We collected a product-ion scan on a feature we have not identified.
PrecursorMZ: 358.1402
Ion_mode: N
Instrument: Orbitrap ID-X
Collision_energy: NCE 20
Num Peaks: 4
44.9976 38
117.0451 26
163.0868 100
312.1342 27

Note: [M+HCOO]- assumed; M = 358.1402 - 44.9982 = 313.1420 Da.
5 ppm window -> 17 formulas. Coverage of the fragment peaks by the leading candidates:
C12H20ClN7O +0.7 ppm, 100%
C15H21F2N3S -1.4 ppm, 100%
C17H19N3O3 -2.1 ppm, 100%
Parsimony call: C17H19N3O3 (-2.1 ppm, RDBE 10) beats C12H20ClN7O, which covers the fragments equally but needs more heteroatom kinds.
Fragment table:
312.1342 C17H18N3O3-, loss of formic acid from the adduct (CH2O2)
163.0868 C9H11N2O-, loss of C9H9NO4
117.0451 C7H5N2-, loss of C11H15NO5
Note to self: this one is CCOc1ccccc1C=NNC(=O)Nc1ccc(OC)cc1, C17H19N3O3.
Alternative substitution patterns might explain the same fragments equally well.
